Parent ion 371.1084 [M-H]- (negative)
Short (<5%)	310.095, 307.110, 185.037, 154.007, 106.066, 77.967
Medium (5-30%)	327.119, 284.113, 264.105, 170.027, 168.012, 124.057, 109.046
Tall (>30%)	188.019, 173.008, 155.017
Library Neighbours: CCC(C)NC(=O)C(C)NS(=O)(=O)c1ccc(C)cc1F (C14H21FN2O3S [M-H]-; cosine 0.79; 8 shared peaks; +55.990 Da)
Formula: C16H21FN2O5S
Fragments: 188.019 C7H7FNO2S-; 173.008 C7H6FO2S-; 168.012 C7H6NO2S-; 155.017 C7H7O2S-; 109.046 C7H6F-
Smiles: Cc1cc(C(=O)O)c(F)c(S(=O)(=O)N2CCCC(CC(N)=O)CC2)c1
Name: 3-{[4-(carbamoylmethyl)azepan-1-yl]sulfonyl}-2-fluoro-5-methylbenzoic acid
Instrument: Bruker timsTOF Pro 2
Collision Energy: 40 eV
Ccs: 178.6
